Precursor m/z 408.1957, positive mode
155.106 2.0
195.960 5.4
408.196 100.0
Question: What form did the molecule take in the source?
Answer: [M+H]+
Question: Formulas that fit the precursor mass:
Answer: C15H32F2NO7P (-0.1 ppm), C12H31ClFN7O3S (+0.6 ppm), C18H23F2N7O2 (+0.7 ppm), C14H31F2N3O6S (-4.3 ppm); 52 CHNOPSFCl formulas within 5 ppm
Question: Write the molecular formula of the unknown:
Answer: C18H23F2N7O2
Question: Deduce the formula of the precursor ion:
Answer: C18H24F2N7O2+
Question: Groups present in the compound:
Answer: pyridine, morpholine
Question: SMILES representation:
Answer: CC1COCCN1c1nc(-c2cnc(N)cc2C(F)F)nc(N2CCOCC2)n1
Question: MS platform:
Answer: Orbitrap ID-X
Question: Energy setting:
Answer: NCE 20%
